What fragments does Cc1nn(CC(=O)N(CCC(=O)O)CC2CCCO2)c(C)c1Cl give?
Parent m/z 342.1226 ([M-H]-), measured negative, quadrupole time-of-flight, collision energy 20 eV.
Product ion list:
143.0379:11[C6H8ClN2-] 172.0981:35[C8H14NO3-] 270.1019:100[C12H17ClN3O2-] 342.1227:31[C15H21ClN3O4-]
Collision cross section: 182.9
